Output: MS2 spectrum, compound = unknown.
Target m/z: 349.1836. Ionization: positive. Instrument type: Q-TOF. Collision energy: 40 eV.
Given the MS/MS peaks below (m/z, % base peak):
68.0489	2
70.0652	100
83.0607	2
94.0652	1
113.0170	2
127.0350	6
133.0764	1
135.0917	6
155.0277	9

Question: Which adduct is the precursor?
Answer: [M+H]+
Question: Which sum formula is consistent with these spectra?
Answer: C18H22F2N4O
Question: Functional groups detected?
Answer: urea, benzene ring, pyrrolidine, pyrazole, aryl fluoride
Question: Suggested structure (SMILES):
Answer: CC(CNC(=O)N1CCCC1c1cnn(C)c1)c1ccc(F)cc1F
